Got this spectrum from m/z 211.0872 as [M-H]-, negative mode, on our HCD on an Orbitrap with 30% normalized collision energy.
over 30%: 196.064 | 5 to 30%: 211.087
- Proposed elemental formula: C13H12N2O
- Major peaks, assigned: 196.064 C12H8N2O-
- Which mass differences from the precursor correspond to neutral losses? CH3 (a methyl radical) to 196.064
- Natural-product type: Alkaloids / Tryptophan alkaloids / Carboline alkaloids
- Top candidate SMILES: COc1ccc2c(c1)[nH]c1c(C)nccc12
- Compound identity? Harmine
- Organism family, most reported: Nitrariaceae
